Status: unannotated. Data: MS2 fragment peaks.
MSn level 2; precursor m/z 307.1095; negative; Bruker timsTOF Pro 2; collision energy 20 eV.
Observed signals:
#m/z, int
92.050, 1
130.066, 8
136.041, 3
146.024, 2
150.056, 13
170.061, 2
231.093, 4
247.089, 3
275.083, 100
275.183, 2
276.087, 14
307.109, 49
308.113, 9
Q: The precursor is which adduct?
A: [M-H]-
Q: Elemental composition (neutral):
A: C18H16N2O3
Q: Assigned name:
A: methyl 2-[2-(1H-indol-3-yl)acetamido]benzoate
Q: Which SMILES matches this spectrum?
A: COC(=O)c1ccccc1NC(=O)Cc1c[nH]c2ccccc12
